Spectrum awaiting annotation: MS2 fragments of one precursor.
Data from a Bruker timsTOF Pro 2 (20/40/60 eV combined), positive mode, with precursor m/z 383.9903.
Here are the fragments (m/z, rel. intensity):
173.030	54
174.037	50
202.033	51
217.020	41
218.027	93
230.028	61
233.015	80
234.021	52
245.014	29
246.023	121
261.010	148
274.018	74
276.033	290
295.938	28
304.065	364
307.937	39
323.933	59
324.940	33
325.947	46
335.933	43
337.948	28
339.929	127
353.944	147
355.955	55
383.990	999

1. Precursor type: [M+H]+
2. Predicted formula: C15H14BrNO4S
3. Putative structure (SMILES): CCOc1cc(C=Cc2ncc(C(=O)O)s2)cc(Br)c1OC
